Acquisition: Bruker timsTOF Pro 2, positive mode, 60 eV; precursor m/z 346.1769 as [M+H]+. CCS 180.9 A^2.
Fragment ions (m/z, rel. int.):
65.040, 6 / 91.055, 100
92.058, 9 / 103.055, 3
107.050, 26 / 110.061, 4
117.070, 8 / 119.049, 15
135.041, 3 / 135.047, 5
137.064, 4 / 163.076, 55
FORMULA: C18H23N3O4
FRAGMENTS: 163.076 C10H11O2+, 119.049 C8H7O+, 117.070 C9H9+, 107.050 C7H7O+, 91.055 C7H7+
SMILES: Cc1noc(C)c1CN(C)C(=O)NC(C)c1ccc2c(c1)OCCO2
NAME: 1-[1-(2,3-dihydro-1,4-benzodioxin-6-yl)ethyl]-3-[(3,5-dimethyl-1,2-oxazol-4-yl)methyl]-3-methylurea
